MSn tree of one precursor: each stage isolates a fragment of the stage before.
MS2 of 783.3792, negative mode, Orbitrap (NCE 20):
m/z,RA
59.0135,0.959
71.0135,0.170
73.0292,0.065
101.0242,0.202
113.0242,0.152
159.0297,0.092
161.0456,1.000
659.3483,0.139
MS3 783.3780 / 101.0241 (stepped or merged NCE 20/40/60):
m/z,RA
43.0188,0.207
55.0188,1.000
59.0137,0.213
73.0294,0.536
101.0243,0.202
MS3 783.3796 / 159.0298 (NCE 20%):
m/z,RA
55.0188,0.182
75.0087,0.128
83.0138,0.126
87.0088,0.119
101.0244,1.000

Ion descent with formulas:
C39H59O16-, minus C35H54O13 gives C4H5O3-
C39H59O16-, minus C33H52O11 gives C6H7O5-
{"adduct": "[M+HCOO]-", "formula": "C38H58O14", "class": "Lipids and lipid-like molecules > Steroids and steroid derivatives > Steroid lactones", "smiles": "COC1CC(OC2CCC3(C)C(CCC4C3CCC3(C)C(C5=CC(=O)OC5)C(OC(C)=O)CC43O)C2)OC(C)C1OC1OC(CO)C(O)C(O)C1O", "name": "Urechitoxin"}
